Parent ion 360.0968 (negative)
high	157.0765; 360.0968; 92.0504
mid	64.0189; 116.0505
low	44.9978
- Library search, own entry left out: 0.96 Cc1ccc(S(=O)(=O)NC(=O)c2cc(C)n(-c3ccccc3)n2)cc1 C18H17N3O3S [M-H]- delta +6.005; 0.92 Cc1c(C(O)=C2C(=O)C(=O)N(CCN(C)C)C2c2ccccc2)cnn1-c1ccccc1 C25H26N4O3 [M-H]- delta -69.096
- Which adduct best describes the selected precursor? [M-H]-
- MONOISOTOPIC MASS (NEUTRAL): 361.1038
- Possible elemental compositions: C13H20N3O7P (+0.5 ppm), C18H14F3N3O2 (+0.7 ppm), C15H15F4N3O3 (-2.4 ppm), C16H19N5OS2 (+2.7 ppm), C8H15F4N9OS (-4.3 ppm); 49 CHNOPSFCl formulas within 5 ppm
- Elemental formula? C18H14F3N3O2
- Neutral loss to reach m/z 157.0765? C8H4F3NO2
- What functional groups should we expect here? amide, benzene ring, pyrazole, aryl fluoride
- Predicted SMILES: Cc1cc(C(=O)Nc2ccc(OC(F)F)c(F)c2)nn1-c1ccccc1
- Instrument: Orbitrap ID-X
- Which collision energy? NCE 20/45/60 merged
